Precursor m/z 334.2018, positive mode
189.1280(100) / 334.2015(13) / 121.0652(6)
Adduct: [M+H]+
Candidate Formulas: C19H27NO4 (+1.5 ppm), C20H23N5 (-2.5 ppm), C14H28ClN5O2 (+4.1 ppm), C15H23N7O2 (+9.6 ppm); 21 CHNOPSFCl formulas within 10 ppm
Formula: C19H27NO4
Precursor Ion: C19H28NO4+
Fragments: 189.1280 C13H17O+, 121.0652 C8H9O+
Smiles: COc1ccc(C2(C(=O)NCC3COCCO3)CCCCC2)cc1
Instrument: Bruker timsTOF Pro 2
Collision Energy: 20 eV
Ccs: 183.7
